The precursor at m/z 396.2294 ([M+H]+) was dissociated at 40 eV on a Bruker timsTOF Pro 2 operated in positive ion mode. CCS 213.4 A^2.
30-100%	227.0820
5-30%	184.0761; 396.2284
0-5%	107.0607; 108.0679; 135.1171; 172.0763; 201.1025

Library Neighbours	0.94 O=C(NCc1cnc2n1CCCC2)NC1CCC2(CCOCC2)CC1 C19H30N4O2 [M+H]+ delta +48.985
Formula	C23H29N3O3
Smiles	O=C(NCc1ccc(Oc2ccccc2)nc1)NC1CCC2(CCOCC2)CC1
